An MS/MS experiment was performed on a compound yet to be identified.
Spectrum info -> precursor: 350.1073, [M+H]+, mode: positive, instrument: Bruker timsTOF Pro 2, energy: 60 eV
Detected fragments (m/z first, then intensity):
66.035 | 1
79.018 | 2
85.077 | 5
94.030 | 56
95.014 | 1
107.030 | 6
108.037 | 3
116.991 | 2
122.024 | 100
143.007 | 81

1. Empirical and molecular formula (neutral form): C17H17ClFN3O2
2. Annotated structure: O=C(c1ccc(=O)[nH]c1)N1CCN(Cc2cc(Cl)ccc2F)CC1
